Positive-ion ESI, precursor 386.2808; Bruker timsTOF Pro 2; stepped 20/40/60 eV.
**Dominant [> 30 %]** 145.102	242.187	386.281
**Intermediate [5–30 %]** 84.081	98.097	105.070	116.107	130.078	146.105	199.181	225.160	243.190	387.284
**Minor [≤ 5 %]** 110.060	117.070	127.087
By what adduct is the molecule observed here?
[M+H]+
What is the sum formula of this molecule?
C23H35N3O2
Q: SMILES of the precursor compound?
Cc1ccc2c(c1)C(NC(=O)N1CCC(OCCN3CCCC3)CC1)CCC2
